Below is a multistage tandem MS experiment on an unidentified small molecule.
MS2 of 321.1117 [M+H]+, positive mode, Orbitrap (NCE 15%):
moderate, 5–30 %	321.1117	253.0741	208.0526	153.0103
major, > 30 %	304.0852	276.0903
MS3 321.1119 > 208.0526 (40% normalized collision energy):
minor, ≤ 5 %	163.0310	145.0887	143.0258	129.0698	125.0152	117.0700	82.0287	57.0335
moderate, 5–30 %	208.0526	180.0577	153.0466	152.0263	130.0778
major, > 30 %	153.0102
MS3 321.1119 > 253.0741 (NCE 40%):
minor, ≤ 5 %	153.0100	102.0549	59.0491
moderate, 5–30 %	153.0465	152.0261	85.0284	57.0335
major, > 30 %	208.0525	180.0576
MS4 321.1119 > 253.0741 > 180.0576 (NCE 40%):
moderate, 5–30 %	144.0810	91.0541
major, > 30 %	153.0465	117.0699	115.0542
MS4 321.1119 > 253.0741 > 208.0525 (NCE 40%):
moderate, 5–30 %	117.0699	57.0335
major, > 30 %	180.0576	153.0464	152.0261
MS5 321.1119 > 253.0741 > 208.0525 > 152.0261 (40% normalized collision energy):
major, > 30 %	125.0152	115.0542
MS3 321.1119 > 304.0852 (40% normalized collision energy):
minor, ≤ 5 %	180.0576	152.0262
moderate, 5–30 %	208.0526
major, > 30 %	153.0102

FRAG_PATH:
C15H18ClN4O2+ -(C4H7N3O)-> C11H11ClNO+
C15H18ClN4O2+ -(C3H4N2)-> C12H14ClN2O2+ -(C2H3NO2)-> C10H11ClN+
C15H18ClN4O2+ -(C3H4N2)-> C12H14ClN2O2+ -(CH3NO)-> C11H11ClNO+ -(C3H4O)-> C8H7ClN+
C15H18ClN4O2+ -(H3N)-> C15H15ClN3O2+
formula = C15H17ClN4O2
smiles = c1cnn(CC(C)(NC(=O)c2ccc(Cl)c(C)c2)C(N)=O)c1
